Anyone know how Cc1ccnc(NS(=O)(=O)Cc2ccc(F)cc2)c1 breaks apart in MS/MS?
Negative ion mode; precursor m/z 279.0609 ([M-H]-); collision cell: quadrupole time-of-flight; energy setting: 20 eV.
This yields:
279.061 100 C13H12FN2O2S-
170.992 4
170.016 63 C6H6N2O2S-
106.054 34 C6H6N2-
105.046 13 C6H5N2-
